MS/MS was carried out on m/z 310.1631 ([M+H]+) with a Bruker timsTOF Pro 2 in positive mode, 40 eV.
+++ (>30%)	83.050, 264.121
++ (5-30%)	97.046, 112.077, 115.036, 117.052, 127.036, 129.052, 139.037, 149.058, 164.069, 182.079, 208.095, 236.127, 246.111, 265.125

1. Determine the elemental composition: C14H22F3NO3
2. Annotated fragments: 264.121 C12H17F3NO2+; 236.127 C11H17F3NO+; 182.079 C7H11F3NO+; 139.037 C5H6F3O+; 129.052 C4H8F3O+; 117.052 C6H7F2+; 112.077 C6H10NO+; 83.050 C5H7O+
3. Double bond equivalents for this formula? 3
4. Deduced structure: CCOCC1(C(=O)N2CCCC(O)(C(F)(F)F)CC2)CC1
